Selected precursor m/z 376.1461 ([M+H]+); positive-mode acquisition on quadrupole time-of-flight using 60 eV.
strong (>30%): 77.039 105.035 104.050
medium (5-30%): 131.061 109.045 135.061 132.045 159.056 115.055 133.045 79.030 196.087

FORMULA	C22H18FN3O2
GROUPS	amide; benzene ring; pyridine; aryl fluoride
NAME	N-{5-[(1R,2R)-2-(4-fluorophenyl)cyclopropaneamido]pyridin-2-yl}benzamide
SMILES	O=C(Nc1ccc(NC(=O)C2CC2c2ccc(F)cc2)cn1)c1ccccc1
